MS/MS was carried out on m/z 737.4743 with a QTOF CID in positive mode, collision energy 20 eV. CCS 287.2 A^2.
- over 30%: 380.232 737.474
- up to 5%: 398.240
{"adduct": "[2M+Na]+", "formula": "C21H31N3O2", "precursor_ion": "C42H62N6NaO4+", "fragments": "380.232 C21H31N3NaO2+"}
